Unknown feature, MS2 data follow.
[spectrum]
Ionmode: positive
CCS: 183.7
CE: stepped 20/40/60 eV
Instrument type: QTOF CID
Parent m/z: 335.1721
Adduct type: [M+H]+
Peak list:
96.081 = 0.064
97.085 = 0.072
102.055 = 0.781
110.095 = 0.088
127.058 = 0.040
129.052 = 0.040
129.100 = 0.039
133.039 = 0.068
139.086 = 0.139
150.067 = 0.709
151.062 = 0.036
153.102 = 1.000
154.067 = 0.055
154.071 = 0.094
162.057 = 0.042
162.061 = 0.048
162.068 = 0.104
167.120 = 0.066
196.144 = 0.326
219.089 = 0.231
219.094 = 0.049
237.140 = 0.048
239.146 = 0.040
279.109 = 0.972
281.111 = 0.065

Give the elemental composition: C16H22N4O4. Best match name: methyl 2-[tert-butyl({[(2-oxo-2,3-dihydro-1H-1,3-benzodiazol-5-yl)carbamoyl]methyl})amino]acetate. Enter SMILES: COC(=O)CN(CC(=O)Nc1ccc2[nH]c(=O)[nH]c2c1)C(C)(C)C.
